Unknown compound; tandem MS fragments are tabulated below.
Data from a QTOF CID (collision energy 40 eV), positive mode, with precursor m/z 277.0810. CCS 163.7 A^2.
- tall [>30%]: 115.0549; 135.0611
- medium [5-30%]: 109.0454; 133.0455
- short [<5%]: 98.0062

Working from [M+H]+: M = 277.0810 - 1.0073 = 276.0737 Da.
10 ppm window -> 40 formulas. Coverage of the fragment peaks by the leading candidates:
C8H12F4N2O4 +1.5 ppm, 100%
C14H13FN2OS +1.7 ppm, 100%
C11H11F3N2O3 +5.6 ppm, 100%
Tie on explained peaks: C14H13FN2OS vs C8H12F4N2O4. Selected C14H13FN2OS at +1.7 ppm, RDBE 9.
Working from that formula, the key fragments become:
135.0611 C9H8F+, loss of C5H6N2OS
133.0455 C9H6F+, loss of C5H8N2OS
109.0454 C7H6F+, loss of C7H8N2OS; fluorobenzyl
Possible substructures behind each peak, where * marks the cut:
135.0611 *C1(c2ccc(F)cc2)CC1
133.0455 *C1(c2ccc(F)cc2)CC1
The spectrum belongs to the C14H13FN2OS compound c1(F)ccc(C2(C(=O)NCc3nccs3)CC2)cc1.
